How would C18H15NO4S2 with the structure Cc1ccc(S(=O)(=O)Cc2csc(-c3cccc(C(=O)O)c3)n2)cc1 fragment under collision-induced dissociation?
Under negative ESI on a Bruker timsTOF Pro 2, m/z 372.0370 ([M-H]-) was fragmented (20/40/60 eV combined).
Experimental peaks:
Minor (≤ 5 %) at m/z 161.0429, 264.0857.
Intermediate (5–30 %) at m/z 90.0468, 106.0418, 328.0467.
Dominant (> 30 %) at m/z 154.0093, 372.0371.
Ion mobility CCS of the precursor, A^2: 190.4
